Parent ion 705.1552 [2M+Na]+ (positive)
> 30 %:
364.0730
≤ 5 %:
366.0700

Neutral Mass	341.0834
Formula	C17H15N3O3S
Instrument	Bruker timsTOF Pro 2
Collision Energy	20 eV
Ccs	243.9
